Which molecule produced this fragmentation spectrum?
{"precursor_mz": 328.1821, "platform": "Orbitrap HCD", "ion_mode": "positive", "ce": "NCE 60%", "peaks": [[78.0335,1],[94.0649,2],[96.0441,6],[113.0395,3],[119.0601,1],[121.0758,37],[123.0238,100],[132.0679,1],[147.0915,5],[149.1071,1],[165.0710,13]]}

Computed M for [M+H]+: 328.1821 - 1.0073 = 327.1748
13 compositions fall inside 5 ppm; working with C19H22FN3O (+0.4 ppm; RDBE 10).
Diagnostic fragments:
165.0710 C10H10FO+, loss of C9H13N3
147.0915 C9H11N2+, loss of C10H12FNO
123.0238 C7H4FO+, loss of C12H19N3
121.0758 C7H9N2+, loss of C12H14FNO
96.0441 C5H6NO+, loss of C14H17FN2
Answer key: Azaperone (C19H22FN3O); SMILES Fc1ccc(C(=O)CCCN2CCN(c3ccccn3)CC2)cc1
What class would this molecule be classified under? Carbonyl compounds
